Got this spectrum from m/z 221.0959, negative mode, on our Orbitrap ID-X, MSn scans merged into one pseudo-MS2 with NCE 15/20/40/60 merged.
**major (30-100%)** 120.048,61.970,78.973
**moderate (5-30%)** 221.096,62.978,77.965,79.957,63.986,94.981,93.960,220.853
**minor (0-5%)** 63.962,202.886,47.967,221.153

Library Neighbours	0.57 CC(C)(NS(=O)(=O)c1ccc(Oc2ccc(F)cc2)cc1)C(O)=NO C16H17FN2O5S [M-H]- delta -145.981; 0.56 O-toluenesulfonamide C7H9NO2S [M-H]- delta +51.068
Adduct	[M-H]-
Candidate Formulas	C9H11FN6 (+1.1 ppm), C8H18N2O3S (-2.9 ppm), C10H19ClO3 (+4.1 ppm), C9H19O4P (+4.9 ppm); 6 CHNOPSFCl formulas within 5 ppm
Formula	C8H18N2O3S
Fragments	120.048 C4H10NOS-; 79.957 O3S-; 63.986 H2NOS-; 62.978 HNOS-; 61.970 NOS-; 47.967 OS-
Rdbe	1
Smiles	CCCCS(=N)(=O)CCC(N)C(=O)O
